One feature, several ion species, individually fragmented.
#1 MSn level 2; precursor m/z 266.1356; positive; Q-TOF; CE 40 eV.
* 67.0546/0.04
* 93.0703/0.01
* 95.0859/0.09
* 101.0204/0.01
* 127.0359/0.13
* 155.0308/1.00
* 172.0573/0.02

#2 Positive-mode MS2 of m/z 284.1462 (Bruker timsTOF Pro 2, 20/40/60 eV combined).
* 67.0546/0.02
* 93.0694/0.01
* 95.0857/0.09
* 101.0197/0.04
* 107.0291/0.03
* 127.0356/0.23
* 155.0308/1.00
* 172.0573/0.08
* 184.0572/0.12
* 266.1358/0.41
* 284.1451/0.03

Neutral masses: 283.1389 from 266.1356 as [M+H-H2O]+, 283.1389 from 284.1462 as [M+H]+.
Deduce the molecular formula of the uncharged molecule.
C15H19F2NO2
Fragment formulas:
from the [M+H]+ precursor, 266.1358 C15H18F2NO+; 184.0572 C9H8F2NO+; 155.0308 C8H5F2O+; 127.0356 C7H5F2+; 95.0857 C7H11+
Elucidated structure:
Cc1cc(C(=O)NCC2CCCC(O)C2)c(F)cc1F
Structure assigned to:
2,4-difluoro-N-[(3-hydroxycyclohexyl)methyl]-5-methylbenzamide
